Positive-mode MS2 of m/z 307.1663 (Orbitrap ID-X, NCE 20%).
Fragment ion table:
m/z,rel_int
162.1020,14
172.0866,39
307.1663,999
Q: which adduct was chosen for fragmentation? [M+H]+. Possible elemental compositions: C17H18N6 (-0.9 ppm), C9H22N8O2S (+1.2 ppm), C14H27O5P (-1.9 ppm); 12 CHNOPSFCl formulas within 5 ppm. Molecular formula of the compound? C17H18N6. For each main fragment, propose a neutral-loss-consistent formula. 172.0866 C10H10N3+. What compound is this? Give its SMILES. N#Cc1ccnc(N2CCN(c3cc(C4CC4)ncn3)CC2)c1. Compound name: 2-[4-(6-Cyclopropylpyrimidin-4-yl)piperazin-1-yl]pyridine-4-carbonitrile.
